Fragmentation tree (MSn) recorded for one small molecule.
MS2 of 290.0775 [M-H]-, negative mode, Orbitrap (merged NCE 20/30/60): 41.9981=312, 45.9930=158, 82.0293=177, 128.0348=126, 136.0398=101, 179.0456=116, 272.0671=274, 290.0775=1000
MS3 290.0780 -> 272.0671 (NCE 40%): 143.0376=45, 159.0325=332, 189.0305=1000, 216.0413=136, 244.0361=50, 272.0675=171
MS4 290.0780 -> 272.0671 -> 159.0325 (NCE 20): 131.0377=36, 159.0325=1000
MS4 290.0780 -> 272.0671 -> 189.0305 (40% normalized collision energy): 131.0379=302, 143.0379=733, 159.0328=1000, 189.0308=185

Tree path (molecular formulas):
C13H12N3O5- -(H2O)-> C13H10N3O4- -(C4H5N2O2)-> C9H5NO2-
C13H12N3O5- -(H2O)-> C13H10N3O4- -(C4H5NO)-> C9H5N2O3-
{"formula": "C13H13N3O5", "smiles": "Cc1c(C(=O)NC2CCC(=O)NC2=O)cccc1[N+](=O)[O-]"}
